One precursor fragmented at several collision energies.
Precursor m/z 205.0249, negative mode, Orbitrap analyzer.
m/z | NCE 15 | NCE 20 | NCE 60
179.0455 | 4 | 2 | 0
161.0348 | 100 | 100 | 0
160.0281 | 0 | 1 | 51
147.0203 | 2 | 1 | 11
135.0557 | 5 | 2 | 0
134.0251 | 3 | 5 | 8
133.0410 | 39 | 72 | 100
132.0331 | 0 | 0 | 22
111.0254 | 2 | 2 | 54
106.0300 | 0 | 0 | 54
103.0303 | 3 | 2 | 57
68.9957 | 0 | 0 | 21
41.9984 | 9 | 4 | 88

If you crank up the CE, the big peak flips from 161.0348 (C8H5N2O2-) to 133.0410 (C7H5N2O-).
1. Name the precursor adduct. [M-H]-
2. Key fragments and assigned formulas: 161.0348 C8H5N2O2-; 160.0281 C8H4N2O2-; 147.0203 C7H3N2O2-; 133.0410 C7H5N2O-; 132.0331 C7H4N2O-; 106.0300 C6H4NO-; 103.0303 C6H3N2-; 41.9984 CNO-
3. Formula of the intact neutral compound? C9H6N2O4
4. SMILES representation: O=C(O)CN1C(=O)c2ccncc2C1=O
